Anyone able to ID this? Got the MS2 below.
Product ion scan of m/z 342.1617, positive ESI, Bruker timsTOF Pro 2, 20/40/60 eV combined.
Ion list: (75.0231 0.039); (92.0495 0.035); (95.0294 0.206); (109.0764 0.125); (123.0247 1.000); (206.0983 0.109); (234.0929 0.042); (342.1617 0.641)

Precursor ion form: [M+H]+
Uncharged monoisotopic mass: 341.1540
Give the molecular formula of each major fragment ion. 123.0247 C7H4FO+, 109.0764 C6H9N2+, 95.0294 C6H4F+
Which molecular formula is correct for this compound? C19H20FN3O2
Rings/DBs: 11
What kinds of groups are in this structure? amide, benzene ring, pyridine, piperidine, aryl fluoride
Annotated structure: O=C(NCc1cccnc1)C1CCN(C(=O)c2ccccc2F)CC1
